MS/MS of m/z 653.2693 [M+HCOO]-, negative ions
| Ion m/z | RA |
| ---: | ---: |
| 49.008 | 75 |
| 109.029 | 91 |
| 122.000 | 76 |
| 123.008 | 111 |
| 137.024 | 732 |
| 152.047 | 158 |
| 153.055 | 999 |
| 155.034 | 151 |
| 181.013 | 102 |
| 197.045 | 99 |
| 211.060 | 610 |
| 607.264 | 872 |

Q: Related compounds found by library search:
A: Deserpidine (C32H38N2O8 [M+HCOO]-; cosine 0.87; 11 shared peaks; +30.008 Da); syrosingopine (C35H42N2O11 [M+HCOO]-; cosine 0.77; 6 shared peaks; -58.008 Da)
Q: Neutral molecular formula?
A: C33H40N2O9
Q: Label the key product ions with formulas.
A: 607.264 C33H39N2O9-, 211.060 C10H11O5-, 153.055 C8H9O3-
Q: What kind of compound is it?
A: Yohimbine alkaloids
Q: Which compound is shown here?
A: reserpine
Q: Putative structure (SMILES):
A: COC(=O)C1C2CC3c4[nH]c5cc(OC)ccc5c4CCN3CC2CC(OC(=O)c2cc(OC)c(OC)c(OC)c2)C1OC
Q: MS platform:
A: Orbitrap ID-X
Q: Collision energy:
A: merged NCE 15/20/60
